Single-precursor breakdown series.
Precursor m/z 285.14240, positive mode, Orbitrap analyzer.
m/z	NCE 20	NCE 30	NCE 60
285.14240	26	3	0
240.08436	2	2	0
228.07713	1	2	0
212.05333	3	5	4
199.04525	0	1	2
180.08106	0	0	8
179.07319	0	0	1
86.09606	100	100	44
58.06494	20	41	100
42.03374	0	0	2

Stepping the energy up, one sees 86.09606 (C5H12N+) lose its lead to 58.06494 (C3H8N+).
Adduct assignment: [M+H]+. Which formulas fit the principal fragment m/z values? 86.09606 C5H12N+; 58.06494 C3H8N+. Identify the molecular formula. C17H20N2S. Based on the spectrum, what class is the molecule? Phenothiazines. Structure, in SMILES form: c12ccccc1Sc1ccccc1N2CCCN(C)C. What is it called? promazine.
